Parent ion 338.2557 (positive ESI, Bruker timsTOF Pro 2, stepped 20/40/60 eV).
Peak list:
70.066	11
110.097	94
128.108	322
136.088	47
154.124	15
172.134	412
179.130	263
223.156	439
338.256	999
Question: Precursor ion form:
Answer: [M+H]+
Question: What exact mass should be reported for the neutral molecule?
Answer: 337.2478
Question: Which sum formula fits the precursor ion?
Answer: C17H32N5O2+
Question: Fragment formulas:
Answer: 223.156 C11H19N4O+, 179.130 C9H15N4+, 172.134 C9H18NO2+, 128.108 C7H14NO+, 110.097 C7H12N+
Question: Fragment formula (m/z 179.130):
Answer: C9H15N4+
Question: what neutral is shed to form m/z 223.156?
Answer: C6H13NO
Question: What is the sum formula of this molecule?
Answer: C17H31N5O2
Question: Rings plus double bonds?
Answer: 5
Question: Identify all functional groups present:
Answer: alcohol, tertiary amine, piperidine, morpholine
Question: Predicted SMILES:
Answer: c1ncnn1CC1CCCN(CC(O)CN2CC(C)OC(C)C2)C1
Question: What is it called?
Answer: 1-(2,6-dimethylmorpholin-4-yl)-3-{3-[(1H-1,2,4-triazol-1-yl)methyl]piperidin-1-yl}propan-2-ol
